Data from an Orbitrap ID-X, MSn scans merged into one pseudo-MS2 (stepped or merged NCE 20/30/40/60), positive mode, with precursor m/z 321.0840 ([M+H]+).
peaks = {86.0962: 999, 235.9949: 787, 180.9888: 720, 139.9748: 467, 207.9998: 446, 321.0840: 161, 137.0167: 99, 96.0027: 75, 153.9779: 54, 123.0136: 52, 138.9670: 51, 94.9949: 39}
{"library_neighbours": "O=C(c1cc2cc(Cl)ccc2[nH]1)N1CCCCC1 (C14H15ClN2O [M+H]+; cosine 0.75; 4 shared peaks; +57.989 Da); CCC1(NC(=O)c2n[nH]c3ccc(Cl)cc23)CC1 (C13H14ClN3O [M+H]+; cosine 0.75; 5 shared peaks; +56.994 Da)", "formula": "C14H16N4OS2", "fragments": "235.9949 C9H6N3OS2+, 207.9998 C8H6N3S2+, 86.0962 C5H12N+", "groups": "tertiary amine, piperidine, thiophene, thiazole", "smiles": "Oc1c(C(c2ccsc2)N2CCCCC2)sc2ncnn12"}
